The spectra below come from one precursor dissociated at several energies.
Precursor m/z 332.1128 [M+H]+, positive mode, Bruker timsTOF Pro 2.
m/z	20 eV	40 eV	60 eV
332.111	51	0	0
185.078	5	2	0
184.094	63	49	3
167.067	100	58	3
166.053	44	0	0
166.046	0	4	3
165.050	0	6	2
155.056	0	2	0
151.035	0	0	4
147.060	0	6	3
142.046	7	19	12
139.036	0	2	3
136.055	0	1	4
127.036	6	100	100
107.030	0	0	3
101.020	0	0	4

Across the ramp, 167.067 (C10H9F2+) is the base peak at the low end and 127.036 (C7H5F2+) at the high end.
Q: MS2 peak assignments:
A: 184.094 C10H12F2N+, 167.067 C10H9F2+, 166.053 C5H12NO3S+, 142.046 C7H6F2N+, 127.036 C7H5F2+
Q: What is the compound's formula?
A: C15H19F2NO3S
Q: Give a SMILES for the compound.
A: CCCS(=O)(=O)CC(=O)NC(c1cc(F)ccc1F)C1CC1
